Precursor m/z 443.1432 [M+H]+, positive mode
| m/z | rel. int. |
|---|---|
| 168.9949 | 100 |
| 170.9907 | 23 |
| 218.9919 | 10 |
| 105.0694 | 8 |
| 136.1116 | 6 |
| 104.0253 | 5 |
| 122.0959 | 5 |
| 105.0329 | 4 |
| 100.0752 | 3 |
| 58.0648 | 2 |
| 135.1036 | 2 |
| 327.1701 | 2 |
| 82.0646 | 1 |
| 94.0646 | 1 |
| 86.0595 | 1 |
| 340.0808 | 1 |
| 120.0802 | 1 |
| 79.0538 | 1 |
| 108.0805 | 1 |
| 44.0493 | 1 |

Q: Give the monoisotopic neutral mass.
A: 442.1374
Q: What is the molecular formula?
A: C20H24F2N2O5S
Q: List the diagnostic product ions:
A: 105.0329 = benzoyl; 100.0752 = methylene-morpholinium
Q: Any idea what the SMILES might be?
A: C1(=O)C(C)OC2(CC3CCC(C2)N3C(=O)c2ccccc2S(=O)(=O)C(F)F)CN1C
Q: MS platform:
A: Orbitrap ID-X
Q: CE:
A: 60% (normalized)
